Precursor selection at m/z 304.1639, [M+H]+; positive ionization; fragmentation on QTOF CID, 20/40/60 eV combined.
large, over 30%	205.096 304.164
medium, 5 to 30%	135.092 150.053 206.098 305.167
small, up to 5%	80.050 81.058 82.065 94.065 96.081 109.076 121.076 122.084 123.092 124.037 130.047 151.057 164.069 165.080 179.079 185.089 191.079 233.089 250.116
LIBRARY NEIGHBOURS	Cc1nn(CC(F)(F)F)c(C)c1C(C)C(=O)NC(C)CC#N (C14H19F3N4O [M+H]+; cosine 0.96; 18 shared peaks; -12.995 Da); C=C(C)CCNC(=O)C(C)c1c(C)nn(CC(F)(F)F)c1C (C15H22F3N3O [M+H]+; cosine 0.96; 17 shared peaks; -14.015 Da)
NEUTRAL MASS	303.1558
FORMULA	C14H20F3N3O
PRECURSOR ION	C14H21F3N3O+
RDBE	5
SMILES	C=CC(C)NC(=O)C(C)c1c(C)nn(CC(F)(F)F)c1C
